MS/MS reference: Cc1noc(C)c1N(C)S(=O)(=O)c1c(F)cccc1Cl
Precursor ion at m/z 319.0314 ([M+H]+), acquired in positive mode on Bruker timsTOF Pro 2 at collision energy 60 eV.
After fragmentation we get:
[108.9848,100]|[128.9910,100]|[116.9911,71]|[74.0155,27] "C6H2+"|[93.0141,19] "C6H2F+"|[94.0221,18] "C6H3F+"|[125.0715,16]|[107.0611,14]|[144.9858,14]|[83.0607,11] "C4H7N2+"|[156.9979,10]|[111.0563,7]|[97.0525,6] "C5H7NO+"|[148.9630,5] "C5H3ClFS+"|[84.0448,4] "C4H6NO+"|[104.9912,4]
